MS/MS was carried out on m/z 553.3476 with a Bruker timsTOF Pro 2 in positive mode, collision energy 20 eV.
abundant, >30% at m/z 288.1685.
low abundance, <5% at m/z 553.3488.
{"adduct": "[2M+Na]+", "formula": "C14H23N3O2", "fragments": "288.1685 C14H23N3NaO2+"}
